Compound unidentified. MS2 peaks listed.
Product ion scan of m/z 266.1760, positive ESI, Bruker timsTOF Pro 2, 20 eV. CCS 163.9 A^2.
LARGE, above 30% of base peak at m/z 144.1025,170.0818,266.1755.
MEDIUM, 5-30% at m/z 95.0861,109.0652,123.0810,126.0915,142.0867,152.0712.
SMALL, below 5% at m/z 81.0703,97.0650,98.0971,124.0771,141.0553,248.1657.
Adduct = [M+H]+
Formula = C15H23NO3
Smiles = CC1CCC(C(=O)O)CN1C(=O)CC1=CCCCC1
Name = 1-[2-(cyclohex-1-en-1-yl)acetyl]-6-methylpiperidine-3-carboxylic acid
